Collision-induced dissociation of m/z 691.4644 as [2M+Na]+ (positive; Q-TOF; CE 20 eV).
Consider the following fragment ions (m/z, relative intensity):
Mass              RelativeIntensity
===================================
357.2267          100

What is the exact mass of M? 334.2369
What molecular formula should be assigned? C18H30N4O2
Product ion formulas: 357.2267 C18H30N4NaO2+
